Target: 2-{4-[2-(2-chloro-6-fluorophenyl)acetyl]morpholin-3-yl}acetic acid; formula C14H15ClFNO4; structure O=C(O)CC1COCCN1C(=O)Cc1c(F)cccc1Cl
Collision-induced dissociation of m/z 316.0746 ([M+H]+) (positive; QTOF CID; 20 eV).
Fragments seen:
strong (>30%): 256.0544 146.0818 298.0645
medium (5-30%): 143.0065 86.0606 316.0747 214.0437
